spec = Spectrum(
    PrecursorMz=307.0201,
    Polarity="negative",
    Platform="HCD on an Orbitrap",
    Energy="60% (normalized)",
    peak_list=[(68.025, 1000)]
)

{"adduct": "[M-H]-", "formula": "C12H13BrN4O", "fragments": "68.025 C2H2N3-", "smiles": "CC(Cn1cncn1)C(=O)Nc1ccc(Br)cc1"}
